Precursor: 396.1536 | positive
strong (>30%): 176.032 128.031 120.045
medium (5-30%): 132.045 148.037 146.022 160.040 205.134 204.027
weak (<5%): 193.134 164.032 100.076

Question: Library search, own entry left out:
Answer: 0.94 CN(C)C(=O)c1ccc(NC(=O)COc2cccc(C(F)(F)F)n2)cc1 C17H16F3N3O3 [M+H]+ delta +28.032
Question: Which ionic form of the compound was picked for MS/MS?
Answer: [M+H]+
Question: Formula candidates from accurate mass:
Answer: C16H30ClN3O2S2 (-1.2 ppm), C19H20F3N3O3 (+1.6 ppm), C14H24ClF2N7S (-1.8 ppm), C22H25N3S2 (-6.7 ppm), C14H27Cl2N7S (+9.5 ppm); 127 CHNOPSFCl formulas within 10 ppm
Question: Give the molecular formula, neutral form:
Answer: C19H20F3N3O3
Question: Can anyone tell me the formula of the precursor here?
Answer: C19H21F3N3O3+
Question: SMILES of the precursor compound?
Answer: CCN(CC)C(=O)c1ccc(NC(=O)COc2cccc(C(F)(F)F)n2)cc1
Question: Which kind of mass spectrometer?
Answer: Bruker timsTOF Pro 2
Question: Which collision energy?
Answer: 40 eV
Question: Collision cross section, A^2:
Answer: 194.9
